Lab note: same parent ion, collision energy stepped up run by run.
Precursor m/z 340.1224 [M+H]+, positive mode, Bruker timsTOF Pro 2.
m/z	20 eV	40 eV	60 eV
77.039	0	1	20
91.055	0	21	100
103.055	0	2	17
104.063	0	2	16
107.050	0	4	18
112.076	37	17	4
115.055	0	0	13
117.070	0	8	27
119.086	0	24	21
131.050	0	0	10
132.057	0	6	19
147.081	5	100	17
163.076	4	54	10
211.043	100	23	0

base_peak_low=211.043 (C10H11O3S+); base_peak_high=91.055 (C7H7+)
fragments	211.043 C10H11O3S+, 147.081 C10H11O+, 132.057 C9H8O+, 131.050 C9H7O+, 119.086 C9H11+, 117.070 C9H9+, 115.055 C9H7+, 112.076 C6H10NO+
formula	C16H21NO5S
smiles	CN(C1CC(C(=O)O)C1)S(=O)(=O)c1ccc2c(c1)CC(C)(C)O2
